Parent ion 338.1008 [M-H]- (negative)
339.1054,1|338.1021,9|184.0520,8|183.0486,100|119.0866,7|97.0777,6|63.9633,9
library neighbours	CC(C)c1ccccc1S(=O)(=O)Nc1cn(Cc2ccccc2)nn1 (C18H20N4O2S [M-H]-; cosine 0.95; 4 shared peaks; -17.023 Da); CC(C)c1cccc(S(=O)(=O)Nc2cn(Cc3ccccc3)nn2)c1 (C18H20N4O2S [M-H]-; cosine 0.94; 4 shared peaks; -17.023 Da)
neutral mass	339.1075
candidate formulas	C15H21N3O2S2 (+1.6 ppm), C12H17ClF3N5O (+2.1 ppm), C11H17F3N5O2P (+2.6 ppm), C9H17F4N3O6 (+8.0 ppm), C12H17N7O3S (-9.7 ppm); 70 CHNOPSFCl formulas within 10 ppm
formula	C15H21N3O2S2
smiles	Cc1cccc(C)c1CS(=O)(=O)c1nnc(NCC(C)C)s1
instrument	Bruker timsTOF Pro 2
collision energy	20 eV
ccs	182.0
